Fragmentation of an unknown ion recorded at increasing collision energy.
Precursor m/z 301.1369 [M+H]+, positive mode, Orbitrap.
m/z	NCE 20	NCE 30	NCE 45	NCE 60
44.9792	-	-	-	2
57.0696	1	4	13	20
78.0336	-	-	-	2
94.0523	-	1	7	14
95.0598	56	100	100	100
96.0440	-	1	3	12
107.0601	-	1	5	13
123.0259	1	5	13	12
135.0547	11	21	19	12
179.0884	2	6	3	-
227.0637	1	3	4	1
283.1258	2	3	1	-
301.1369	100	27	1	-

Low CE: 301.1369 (C17H21N2OS+) most intense. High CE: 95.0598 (C5H7N2+) most intense.
- Which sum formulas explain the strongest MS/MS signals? 135.0547 C7H7N2O+, 123.0259 C7H7S+, 107.0601 C6H7N2+, 95.0598 C5H7N2+, 94.0523 C5H6N2+, 57.0696 C4H9+
- Top-ranked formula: C17H20N2OS
- Assigned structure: CC(C)(C)c1ccc(SCC(=O)Nc2ccccn2)cc1
